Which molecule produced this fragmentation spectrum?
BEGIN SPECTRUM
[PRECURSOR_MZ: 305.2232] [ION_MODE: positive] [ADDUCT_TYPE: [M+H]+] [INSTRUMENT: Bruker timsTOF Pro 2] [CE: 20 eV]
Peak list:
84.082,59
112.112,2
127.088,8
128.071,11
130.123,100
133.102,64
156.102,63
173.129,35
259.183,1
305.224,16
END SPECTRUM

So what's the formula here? C18H28N2O2. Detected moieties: urea, benzene ring, piperidine. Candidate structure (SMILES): CCOC1CCN(C(=O)NC(C)c2cc(C)cc(C)c2)CC1.
